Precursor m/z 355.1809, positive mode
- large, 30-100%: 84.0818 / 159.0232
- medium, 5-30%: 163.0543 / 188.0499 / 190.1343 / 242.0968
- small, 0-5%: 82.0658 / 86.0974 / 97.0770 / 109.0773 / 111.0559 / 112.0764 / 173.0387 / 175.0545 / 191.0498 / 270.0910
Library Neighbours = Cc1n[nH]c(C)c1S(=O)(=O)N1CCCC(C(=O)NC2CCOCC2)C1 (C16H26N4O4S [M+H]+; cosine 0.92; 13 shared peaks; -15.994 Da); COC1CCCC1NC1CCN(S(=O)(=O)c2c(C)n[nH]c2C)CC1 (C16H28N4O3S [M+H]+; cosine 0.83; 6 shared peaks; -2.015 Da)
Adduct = [M+H]+
Neutral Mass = 354.1726
Candidate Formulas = C16H26N4O3S (+3.0 ppm), C15H30O7S (+6.8 ppm), C15H25F3N2O4 (-8.5 ppm), C16H29F2O4P (-10.0 ppm); 49 CHNOPSFCl formulas within 10 ppm
Formula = C16H26N4O3S
Precursor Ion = C16H27N4O3S+
Fragments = 242.0968 C10H16N3O2S+; 112.0764 C6H10NO+; 84.0818 C5H10N+; 82.0658 C5H8N+
Diagnostic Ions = 84.0818 = tetrahydropyridinium (piperidine type)
Groups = amide, sulfonamide, piperidine, pyrazole
Smiles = C1(C(=O)N2CCC2CC)CCCN(S(=O)(=O)c2c(C)n[nH]c2C)C1
Instrument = Bruker timsTOF Pro 2
Collision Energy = 40 eV
Ccs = 181.8
